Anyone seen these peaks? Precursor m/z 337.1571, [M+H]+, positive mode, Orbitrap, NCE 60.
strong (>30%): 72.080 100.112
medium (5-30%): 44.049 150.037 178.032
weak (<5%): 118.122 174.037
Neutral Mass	336.1508
Formula	C17H24N2O3S
Fragments	178.032 C9H8NOS+; 150.037 C8H8NS+; 100.112 C6H14N+; 72.080 C4H10N+; 44.049 C2H6N+
Smiles	CCN(CC)CCOC(=O)CC1(C)Sc2ccccc2NC1=O
